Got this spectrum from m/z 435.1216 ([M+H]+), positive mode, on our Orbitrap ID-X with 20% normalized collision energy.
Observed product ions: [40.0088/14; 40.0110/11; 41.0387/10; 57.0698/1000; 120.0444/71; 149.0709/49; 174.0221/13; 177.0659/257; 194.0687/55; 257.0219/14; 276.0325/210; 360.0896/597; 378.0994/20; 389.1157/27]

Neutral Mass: 434.1148
Fragments: 360.0896 C18H18NO5S+; 276.0325 C13H10NO4S+; 177.0659 C9H9N2O2+; 120.0444 C7H6NO+; 57.0698 C4H9+
Diagnostic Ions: 57.0698 = butyl cation
Formula: C20H22N2O7S
Rdbe: 11
Groups: carboxylic acid; ester; amide; aniline nitrogen; sulfonamide; benzene ring
Smiles: CC(C)(C)C(=O)Oc1ccc(S(=O)(=O)Nc2ccccc2C(=O)NCC(=O)O)cc1
Name: Sivelestat
